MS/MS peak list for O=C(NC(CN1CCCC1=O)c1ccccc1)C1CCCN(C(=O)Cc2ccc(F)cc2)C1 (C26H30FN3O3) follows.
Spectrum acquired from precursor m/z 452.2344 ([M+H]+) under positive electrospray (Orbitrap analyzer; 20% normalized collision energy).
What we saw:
112.0756(2) "C6H10NO+" / 187.1230(20) "C12H15N2+" / 188.1069(100) "C12H14NO+" / 205.1336(3) "C12H17N2O+" / 248.1080(6) "C14H15FNO2+" / 316.2019(14) "C18H26N3O2+" / 452.2335(22) "C26H31FN3O3+"
